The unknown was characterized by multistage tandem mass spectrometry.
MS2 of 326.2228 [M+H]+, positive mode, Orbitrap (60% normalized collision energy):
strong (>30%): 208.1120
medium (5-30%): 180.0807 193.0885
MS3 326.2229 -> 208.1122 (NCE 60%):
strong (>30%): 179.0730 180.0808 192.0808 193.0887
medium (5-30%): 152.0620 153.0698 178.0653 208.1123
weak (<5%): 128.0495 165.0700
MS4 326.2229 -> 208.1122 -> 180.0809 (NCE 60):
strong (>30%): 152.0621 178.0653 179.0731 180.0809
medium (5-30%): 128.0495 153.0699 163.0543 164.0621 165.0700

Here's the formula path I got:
C20H28N3O+ -(C5H14N2O)-> C15H14N+ -(C2H4)-> C13H10N+
Based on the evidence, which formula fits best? C20H27N3O. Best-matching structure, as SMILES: CCn1c2ccccc2c2cc(CNCCNCC(C)O)ccc21.
